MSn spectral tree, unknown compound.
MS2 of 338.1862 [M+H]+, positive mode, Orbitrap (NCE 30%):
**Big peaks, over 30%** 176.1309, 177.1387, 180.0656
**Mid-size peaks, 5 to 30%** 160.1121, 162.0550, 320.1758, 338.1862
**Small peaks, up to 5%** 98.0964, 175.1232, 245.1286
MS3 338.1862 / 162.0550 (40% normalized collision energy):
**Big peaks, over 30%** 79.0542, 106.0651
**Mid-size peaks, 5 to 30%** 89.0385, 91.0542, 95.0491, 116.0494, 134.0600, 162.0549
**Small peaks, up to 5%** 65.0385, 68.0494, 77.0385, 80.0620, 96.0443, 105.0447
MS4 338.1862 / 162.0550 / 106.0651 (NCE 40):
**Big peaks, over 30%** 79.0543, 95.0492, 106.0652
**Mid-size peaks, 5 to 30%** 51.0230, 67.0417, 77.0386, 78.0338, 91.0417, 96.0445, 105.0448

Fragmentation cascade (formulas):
C20H24N3O2+, minus C11H16N2 gives C9H8NO2+, minus C2O2 gives C7H8N+
1. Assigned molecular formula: C20H23N3O2
2. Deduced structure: O=C(c1ccc(C2CC2)[nH]c1=O)N1CCCCCC1c1ccncc1
